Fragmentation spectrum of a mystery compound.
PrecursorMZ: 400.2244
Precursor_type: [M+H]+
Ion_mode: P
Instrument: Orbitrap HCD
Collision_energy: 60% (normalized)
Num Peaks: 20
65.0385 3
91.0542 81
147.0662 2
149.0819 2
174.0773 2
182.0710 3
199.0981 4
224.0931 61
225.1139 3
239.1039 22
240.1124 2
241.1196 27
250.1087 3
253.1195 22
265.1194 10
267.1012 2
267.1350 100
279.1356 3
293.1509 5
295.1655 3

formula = C23H25N7
smiles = Cn1ncc2c(Nc3ccccc3)nc(N3CCN(Cc4ccccc4)CC3)nc21
